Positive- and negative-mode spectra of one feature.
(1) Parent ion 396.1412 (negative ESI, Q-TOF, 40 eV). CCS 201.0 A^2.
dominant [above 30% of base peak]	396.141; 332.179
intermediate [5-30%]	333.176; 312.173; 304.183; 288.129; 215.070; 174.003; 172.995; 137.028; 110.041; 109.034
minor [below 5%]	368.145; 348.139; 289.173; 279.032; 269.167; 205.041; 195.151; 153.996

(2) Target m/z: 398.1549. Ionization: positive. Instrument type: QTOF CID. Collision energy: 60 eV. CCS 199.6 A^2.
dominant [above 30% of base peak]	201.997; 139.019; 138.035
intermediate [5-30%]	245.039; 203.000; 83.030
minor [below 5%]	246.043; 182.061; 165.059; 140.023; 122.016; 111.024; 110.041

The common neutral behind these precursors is 397.1485 from 396.1412 as [M-H]-, 397.1476 from 398.1549 as [M+H]+.
1. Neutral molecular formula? C18H24FN3O4S
2. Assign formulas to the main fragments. from the [M-H]- precursor, 368.145 C17H23FN3O3S-, 174.003 C6H5FNO2S-, 172.995 C6H4FNO2S-, 153.996 C6H4NO2S-, 110.041 C6H5FN-
3. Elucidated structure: NS(=O)(=O)c1ccc(C(=O)N2CCNC(=O)C2CC2CCCCC2)c(F)c1
